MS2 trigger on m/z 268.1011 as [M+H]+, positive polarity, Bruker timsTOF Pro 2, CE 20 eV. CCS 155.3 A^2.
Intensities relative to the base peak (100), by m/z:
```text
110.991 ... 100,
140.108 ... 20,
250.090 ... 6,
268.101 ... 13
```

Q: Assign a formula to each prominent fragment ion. 250.090 C13H16NO2S+, 140.108 C8H14NO+, 110.991 C5H3OS+
Q: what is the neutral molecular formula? C13H17NO3S
Identify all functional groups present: carboxylic acid, amide, piperidine, thiophene
Resolved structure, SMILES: O=C(O)CCC1CCCCN1C(=O)c1cccs1
